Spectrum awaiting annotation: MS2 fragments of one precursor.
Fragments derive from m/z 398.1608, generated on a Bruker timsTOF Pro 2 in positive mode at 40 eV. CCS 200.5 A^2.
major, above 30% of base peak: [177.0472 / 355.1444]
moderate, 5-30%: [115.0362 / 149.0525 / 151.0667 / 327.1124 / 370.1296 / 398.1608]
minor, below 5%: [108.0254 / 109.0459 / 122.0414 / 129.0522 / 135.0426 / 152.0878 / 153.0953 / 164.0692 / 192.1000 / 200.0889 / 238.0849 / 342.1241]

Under [M+H]+, neutral M equals 398.1608 - 1.0073 = 397.1535 Da.
formula_candidates=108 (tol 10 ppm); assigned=C18H19F4N5O; error=+2.4 ppm; rdbe=10
Candidate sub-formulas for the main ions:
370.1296 C16H16F4N5O+, loss of ethylene (C2H4)
192.1000 C9H13F3N+, loss of C9H7FN4O
135.0426 C6H6F3+, loss of C12H14FN5O
Fragmentation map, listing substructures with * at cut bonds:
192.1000 *N1CCC(C(F)(F)F)C2(CCC2)C1
135.0426 *C(C(F)(F)F)C1(*)CCC1
Confirmed: Cc1nnnn1-c1ccc(C(=O)N2CCC(C(F)(F)F)C3(CCC3)C2)c(F)c1 (C18H19F4N5O).
